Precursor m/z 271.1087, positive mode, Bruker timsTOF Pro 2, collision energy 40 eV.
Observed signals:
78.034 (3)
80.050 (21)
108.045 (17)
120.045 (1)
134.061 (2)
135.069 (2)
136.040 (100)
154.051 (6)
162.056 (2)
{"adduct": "[M+H]+", "formula": "C15H14N2O3", "smiles": "O=C(c1coc(C2CC2)n1)N1CCOc2ccccc21"}
